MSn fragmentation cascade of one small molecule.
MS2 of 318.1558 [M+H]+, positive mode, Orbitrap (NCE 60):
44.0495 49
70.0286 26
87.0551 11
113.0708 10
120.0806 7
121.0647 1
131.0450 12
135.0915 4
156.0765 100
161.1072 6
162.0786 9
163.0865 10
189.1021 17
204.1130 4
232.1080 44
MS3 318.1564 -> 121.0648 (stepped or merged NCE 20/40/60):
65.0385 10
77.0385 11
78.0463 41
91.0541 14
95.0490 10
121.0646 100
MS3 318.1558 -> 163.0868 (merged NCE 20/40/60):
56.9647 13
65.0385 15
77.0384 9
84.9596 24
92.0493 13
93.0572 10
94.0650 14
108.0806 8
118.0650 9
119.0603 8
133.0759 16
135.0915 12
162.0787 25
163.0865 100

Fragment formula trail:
C15H20N5O3+ -(C6H9N3O2)-> C9H11N2O+
FORMULA: C15H19N5O3
SMILES: Cc1nn(CCNC(=O)N2CCNC2=O)c(C)c1-c1ccco1
